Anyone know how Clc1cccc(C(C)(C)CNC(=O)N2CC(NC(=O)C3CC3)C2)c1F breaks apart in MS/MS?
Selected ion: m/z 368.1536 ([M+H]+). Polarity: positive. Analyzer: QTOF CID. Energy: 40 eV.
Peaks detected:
<msms>
  <Peak mz="69.035" intensity="2"/>
  <Peak mz="74.061" intensity="12"/>
  <Peak mz="94.066" intensity="5"/>
  <Peak mz="99.056" intensity="3"/>
  <Peak mz="124.077" intensity="18"/>
  <Peak mz="141.103" intensity="100"/>
  <Peak mz="143.006" intensity="29"/>
  <Peak mz="157.023" intensity="2"/>
  <Peak mz="167.082" intensity="95"/>
  <Peak mz="301.112" intensity="5"/>
</msms>
